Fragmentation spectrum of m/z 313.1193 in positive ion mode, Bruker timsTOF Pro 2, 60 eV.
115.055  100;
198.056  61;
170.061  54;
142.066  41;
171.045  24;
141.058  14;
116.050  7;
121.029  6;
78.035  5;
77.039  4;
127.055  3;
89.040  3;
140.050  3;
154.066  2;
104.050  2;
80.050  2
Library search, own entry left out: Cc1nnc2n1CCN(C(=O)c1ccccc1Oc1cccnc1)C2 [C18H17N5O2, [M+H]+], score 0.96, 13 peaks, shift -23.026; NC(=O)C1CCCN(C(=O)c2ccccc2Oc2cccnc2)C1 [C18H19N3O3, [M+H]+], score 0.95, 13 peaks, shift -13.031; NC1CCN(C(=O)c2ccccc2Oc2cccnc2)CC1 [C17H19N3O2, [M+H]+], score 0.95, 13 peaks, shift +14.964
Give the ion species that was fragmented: [M+H]+
Formulas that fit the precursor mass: C17H16N2O4 (+3.3 ppm), C14H20ClF3O2 (+5.2 ppm), C12H17ClN6O2 (+6.0 ppm), C12H14F2N6O2 (-8.4 ppm), C7H18Cl2N10 (+8.7 ppm); 52 CHNOPSFCl formulas within 10 ppm
MolecularFormula: C17H16N2O4
Main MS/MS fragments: 198.056 C12H8NO2+; 170.061 C11H8NO+; 142.066 C10H8N+
Calc. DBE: 11
Give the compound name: 1-[2-(pyridin-3-yloxy)benzoyl]pyrrolidine-3-carboxylic acid
Propose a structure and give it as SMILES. O=C(O)C1CCN(C(=O)c2ccccc2Oc2cccnc2)C1
